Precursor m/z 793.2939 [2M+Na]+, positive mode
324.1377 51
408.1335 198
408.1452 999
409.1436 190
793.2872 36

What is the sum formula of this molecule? C21H23NO6. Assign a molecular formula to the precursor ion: C42H46N2NaO12+. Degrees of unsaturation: 11. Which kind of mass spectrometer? Bruker timsTOF Pro 2. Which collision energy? 20 eV. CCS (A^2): 287.6.
